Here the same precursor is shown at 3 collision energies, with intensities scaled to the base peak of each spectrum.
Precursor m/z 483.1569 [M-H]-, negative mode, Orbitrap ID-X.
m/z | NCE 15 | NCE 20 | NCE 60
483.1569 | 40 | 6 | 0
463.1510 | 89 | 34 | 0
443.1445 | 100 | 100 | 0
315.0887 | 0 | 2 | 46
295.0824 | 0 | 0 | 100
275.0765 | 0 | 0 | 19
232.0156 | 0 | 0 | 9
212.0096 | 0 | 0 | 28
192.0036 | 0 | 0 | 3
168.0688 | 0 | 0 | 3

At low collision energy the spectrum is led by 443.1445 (C24H20FN6S-); at high energy, 295.0824 (C13H13F2N4S-) takes over.
Question: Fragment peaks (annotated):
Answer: 463.1510 C24H21F2N6S-; 443.1445 C24H20FN6S-; 315.0887 C13H14F3N4S-; 295.0824 C13H13F2N4S-; 275.0765 C13H12FN4S-; 212.0096 C8H4F2N3S-
Question: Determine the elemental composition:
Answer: C24H23F3N6S
Question: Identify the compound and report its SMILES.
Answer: Cc1c(CN2CCC(Nc3ncnc4sc(CC(F)(F)F)cc34)CC2)ccc2[nH]c(C#N)cc12
